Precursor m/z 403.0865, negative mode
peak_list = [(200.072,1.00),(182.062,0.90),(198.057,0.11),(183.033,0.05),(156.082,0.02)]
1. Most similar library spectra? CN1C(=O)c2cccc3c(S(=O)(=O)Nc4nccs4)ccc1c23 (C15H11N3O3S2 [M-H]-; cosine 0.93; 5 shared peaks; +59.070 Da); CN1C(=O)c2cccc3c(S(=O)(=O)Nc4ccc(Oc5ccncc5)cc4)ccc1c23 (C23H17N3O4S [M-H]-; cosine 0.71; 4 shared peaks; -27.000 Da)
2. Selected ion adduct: [M-H]-
3. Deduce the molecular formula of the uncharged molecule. C21H16N4O3S
4. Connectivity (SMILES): N(c1cc(-c2ccccc2)[nH]n1)S(=O)(=O)c1ccc2c3c(cccc13)C(=O)N2C
5. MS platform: Orbitrap ID-X
6. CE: NCE 60%
